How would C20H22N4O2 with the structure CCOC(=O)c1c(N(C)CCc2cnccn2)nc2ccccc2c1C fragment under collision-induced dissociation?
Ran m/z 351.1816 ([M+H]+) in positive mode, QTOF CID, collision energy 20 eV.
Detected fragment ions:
107.061|9 C6H7N2+,199.087|6 C12H11N2O+,217.098|3 C12H13N2O2+,245.129|100 C14H17N2O2+,257.129|48 C15H17N2O2+,305.140|7 C18H17N4O+,351.182|44 C20H23N4O2+
